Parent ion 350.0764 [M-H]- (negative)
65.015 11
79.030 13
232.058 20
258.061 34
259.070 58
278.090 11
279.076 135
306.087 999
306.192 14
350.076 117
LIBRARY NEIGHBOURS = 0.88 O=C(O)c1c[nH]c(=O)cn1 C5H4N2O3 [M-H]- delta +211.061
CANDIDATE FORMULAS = C13H13F4N3O4 (-1.5 ppm), C16H12F3N3O3 (+1.7 ppm), C13H14ClN7O3 (-2.8 ppm), C13H13N5O7 (+6.2 ppm); 107 CHNOPSFCl formulas within 10 ppm
FORMULA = C16H12F3N3O3
FRAGMENTS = 306.087 C15H11F3N3O-
SMILES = O=C(O)c1cnc(C(=O)N2CCc3cc(C(F)(F)F)ccc3C2)cn1
INSTRUMENT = Bruker timsTOF Pro 2
COLLISION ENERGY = 20/40/60 eV combined
CCS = 188.1
